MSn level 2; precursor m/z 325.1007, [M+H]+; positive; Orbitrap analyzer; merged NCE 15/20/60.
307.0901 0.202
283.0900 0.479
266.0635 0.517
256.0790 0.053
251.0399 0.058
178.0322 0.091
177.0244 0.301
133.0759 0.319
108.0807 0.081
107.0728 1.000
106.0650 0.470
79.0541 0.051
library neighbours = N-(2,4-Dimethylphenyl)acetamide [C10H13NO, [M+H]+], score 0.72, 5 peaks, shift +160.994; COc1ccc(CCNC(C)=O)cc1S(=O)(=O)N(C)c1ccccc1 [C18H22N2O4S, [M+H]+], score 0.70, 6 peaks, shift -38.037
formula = C18H16N2O2S
precursor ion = C18H17N2O2S+
neutral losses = C2H2O (ketene) to 283.0900
rdbe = 12
smiles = CC(=O)Oc1c(C=NN(C)c2ccccc2)sc2ccccc12
